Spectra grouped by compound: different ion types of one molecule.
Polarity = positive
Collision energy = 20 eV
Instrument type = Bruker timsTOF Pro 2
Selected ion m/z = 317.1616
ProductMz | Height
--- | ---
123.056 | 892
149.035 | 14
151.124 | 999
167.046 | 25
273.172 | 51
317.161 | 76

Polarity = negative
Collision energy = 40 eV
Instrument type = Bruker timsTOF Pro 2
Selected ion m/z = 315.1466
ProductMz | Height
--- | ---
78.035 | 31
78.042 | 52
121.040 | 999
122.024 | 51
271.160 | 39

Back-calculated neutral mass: 316.1543 from 317.1616 as [M+H]+; 316.1539 from 315.1466 as [M-H]-.
Question: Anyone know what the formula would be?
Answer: C16H20N4O3
Question: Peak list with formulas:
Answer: from the [M+H]+ precursor, 273.172 C15H21N4O+; 151.124 C9H15N2+; 123.056 C6H7N2O+
Question: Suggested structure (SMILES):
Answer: CCC(NC(=O)c1cc(C(=O)O)ccn1)c1c(C)nn(C)c1C
